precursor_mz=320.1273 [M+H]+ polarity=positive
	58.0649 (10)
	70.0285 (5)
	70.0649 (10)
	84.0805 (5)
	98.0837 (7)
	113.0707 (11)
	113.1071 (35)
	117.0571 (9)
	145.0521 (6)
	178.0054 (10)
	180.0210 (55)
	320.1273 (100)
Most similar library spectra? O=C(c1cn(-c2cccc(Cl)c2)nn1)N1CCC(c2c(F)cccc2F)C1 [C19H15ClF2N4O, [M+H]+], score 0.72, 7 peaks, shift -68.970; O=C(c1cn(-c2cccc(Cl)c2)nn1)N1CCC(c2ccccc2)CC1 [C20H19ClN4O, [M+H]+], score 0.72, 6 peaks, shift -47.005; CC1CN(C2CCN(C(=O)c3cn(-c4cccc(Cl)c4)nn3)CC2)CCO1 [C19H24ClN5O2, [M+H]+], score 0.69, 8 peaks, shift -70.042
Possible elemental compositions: C15H18ClN5O (+0.1 ppm), C10H23F2N3O2S2 (+0.2 ppm), C15H26ClNS2 (+1.6 ppm), C12H18F5NO3 (-2.1 ppm); 25 CHNOPSFCl formulas within 5 ppm
Candidate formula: C15H18ClN5O
Annotate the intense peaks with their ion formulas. 113.1071 C6H13N2+, 113.0707 C5H9N2O+, 98.0837 C5H10N2+, 84.0805 C5H10N+, 70.0649 C4H8N+, 70.0285 C3H4NO+, 58.0649 C3H8N+
Any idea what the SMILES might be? CN1CCCN(C(=O)c2cn(-c3cccc(Cl)c3)nn2)CC1
Instrument: Orbitrap ID-X, MSn scans merged into one pseudo-MS2
Which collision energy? NCE 15/20/30/40/60 merged
